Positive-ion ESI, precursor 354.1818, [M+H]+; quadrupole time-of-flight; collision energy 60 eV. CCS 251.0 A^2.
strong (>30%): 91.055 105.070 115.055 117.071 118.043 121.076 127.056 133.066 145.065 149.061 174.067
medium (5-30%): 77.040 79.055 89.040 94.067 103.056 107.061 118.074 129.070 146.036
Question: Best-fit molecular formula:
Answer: C20H23N3O3
Question: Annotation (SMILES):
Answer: Cn1cc(C2CC2C(=O)NC(c2ccc3c(c2)OCCO3)C2CC2)cn1
